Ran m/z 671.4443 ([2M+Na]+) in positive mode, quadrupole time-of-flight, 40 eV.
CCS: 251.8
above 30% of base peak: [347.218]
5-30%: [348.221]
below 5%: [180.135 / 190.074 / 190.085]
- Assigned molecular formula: C15H28N6O2
- Compound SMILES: C(C)(C)CC1(CO)CCCN1C(=O)NCc1nnc(N(C)C)[nH]1
